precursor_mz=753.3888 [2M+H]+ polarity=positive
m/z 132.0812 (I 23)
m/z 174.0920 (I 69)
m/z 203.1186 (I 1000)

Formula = C22H24N4O2
Groups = amide; tertiary amine; benzene ring
Smiles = CCc1ccc(-c2noc(CN3CCc4c(cccc4NC(C)=O)C3)n2)cc1
Instrument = Bruker timsTOF Pro 2
Collision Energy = 60 eV
Ccs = 272.8
